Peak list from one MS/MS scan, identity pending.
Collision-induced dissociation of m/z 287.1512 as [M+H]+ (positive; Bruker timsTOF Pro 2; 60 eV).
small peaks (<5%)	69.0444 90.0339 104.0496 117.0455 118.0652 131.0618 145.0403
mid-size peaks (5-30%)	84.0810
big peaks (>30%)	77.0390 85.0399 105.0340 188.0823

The [M+H]+ assignment implies a neutral mass of 287.1512 - 1.0073 = 286.1439 Da.
For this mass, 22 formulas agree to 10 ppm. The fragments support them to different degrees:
C8H18N10S +0.9 ppm, 100%
C15H18N4O2 +3.3 ppm, 100%
C10H19ClN8 +6.3 ppm, 99%
While C15H18N4O2 and C8H18N10S explain an equal share of the peaks, the assignment goes to C15H18N4O2 (+3.3 ppm, RDBE 9).
Formulas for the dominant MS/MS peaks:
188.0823 C10H10N3O+, loss of C5H9NO
145.0403 C8H5N2O+, loss of C7H14N2O
85.0399 C3H5N2O+, loss of C12H14N2O
84.0810 C5H10N+, loss of C10H9N3O2
77.0390 C6H5+, loss of C9H14N4O2; phenyl
Annotation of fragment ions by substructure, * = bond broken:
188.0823 *CN(C)c1noc(-c2ccccc2)n1
145.0403 *c1noc(-c2ccccc2)n1
77.0390 *c1ccccc1
The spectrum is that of 2-[methyl(5-phenyl-1,2,4-oxadiazol-3-yl)amino]-1-(pyrrolidin-1-yl)ethan-1-one, C15H18N4O2, SMILES CN(CC(=O)N1CCCC1)c1noc(-c2ccccc2)n1.
